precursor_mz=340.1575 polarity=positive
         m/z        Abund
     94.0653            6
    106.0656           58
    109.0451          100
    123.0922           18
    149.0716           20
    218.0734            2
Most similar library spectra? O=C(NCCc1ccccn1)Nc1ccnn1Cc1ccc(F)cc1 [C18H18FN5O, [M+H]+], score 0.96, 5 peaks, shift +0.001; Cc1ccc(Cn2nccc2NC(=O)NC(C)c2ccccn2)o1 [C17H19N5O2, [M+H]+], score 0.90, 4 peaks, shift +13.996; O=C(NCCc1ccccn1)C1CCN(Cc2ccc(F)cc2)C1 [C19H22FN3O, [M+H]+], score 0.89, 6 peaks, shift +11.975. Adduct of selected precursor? [M+H]+. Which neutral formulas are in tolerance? C18H18FN5O (+2.0 ppm), C11H26N5O3PS (+2.4 ppm), C15H22FN5OS (-7.9 ppm); 43 CHNOPSFCl formulas within 10 ppm. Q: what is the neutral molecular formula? C18H18FN5O. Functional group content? urea, benzene ring, pyridine, pyrazole, aryl fluoride. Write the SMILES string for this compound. O=C(NCCc1ccccn1)Nc1ccnn1Cc1ccccc1F. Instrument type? Bruker timsTOF Pro 2. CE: 40 eV. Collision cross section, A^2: 176.1.
